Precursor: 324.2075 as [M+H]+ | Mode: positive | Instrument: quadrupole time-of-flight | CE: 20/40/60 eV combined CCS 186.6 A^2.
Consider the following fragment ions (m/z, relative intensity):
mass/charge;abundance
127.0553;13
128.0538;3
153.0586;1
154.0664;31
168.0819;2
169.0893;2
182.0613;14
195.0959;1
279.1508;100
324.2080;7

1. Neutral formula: C20H25N3O
2. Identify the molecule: dimethyl({[1-(5-phenylpyridine-3-carbonyl)piperidin-2-yl]methyl})amine
3. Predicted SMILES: CN(C)CC1CCCCN1C(=O)c1cncc(-c2ccccc2)c1
